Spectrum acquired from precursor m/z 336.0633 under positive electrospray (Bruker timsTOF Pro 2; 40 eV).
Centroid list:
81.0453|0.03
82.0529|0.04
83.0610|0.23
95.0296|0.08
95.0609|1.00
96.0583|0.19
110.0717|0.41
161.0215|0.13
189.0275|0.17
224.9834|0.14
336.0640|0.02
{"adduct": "[M+H]+", "formula": "C12H12F3N3O3S", "smiles": "Cn1nccc1CNS(=O)(=O)c1ccc(OC(F)(F)F)cc1"}
